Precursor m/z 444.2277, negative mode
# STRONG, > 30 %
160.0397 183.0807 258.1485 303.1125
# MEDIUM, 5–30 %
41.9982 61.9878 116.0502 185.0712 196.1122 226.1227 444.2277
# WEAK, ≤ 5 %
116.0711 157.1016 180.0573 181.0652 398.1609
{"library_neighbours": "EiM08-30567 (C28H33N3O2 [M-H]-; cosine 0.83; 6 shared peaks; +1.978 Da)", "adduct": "[M-H]-", "neutral_mass": "445.2365", "candidate_formulas": "C13H36N9O4PS (+0.3 ppm), C21H32N7O2P (-1.2 ppm), C17H32ClF4N7 (+1.3 ppm), C19H32FN5O6 (+3.0 ppm), C27H31N3O3 (-3.5 ppm); 53 CHNOPSFCl formulas within 5 ppm", "formula": "C27H31N3O3", "diagnostic_ions": "41.9982 = cyanate", "smiles": "COCCN1C(=O)c2ccccc2C(C(=O)NCCc2c[nH]c3ccccc23)C12CCCC2", "instrument": "Orbitrap ID-X, MSn scans merged into one pseudo-MS2", "collision_energy": "merged NCE 20/30/40/60"}
